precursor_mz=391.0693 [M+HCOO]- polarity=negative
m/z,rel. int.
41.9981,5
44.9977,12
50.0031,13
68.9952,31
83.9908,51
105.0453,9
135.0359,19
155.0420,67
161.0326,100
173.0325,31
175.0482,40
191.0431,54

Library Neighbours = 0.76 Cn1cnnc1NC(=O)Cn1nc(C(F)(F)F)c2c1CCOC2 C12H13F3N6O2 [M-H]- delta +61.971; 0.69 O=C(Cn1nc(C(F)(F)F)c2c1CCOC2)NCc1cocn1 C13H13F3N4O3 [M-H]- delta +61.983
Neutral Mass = 346.0711
Formula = C13H13F3N4O2S
Fragments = 175.0482 C7H6F3N2-; 161.0326 C6H4F3N2-; 155.0420 C7H5F2N2-; 83.9908 C3H2NS-; 68.9952 CF3-
Smiles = O=C(Cn1nc(C(F)(F)F)c2c1CCOC2)NCc1nccs1
Instrument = Orbitrap ID-X
Collision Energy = 60% (normalized)
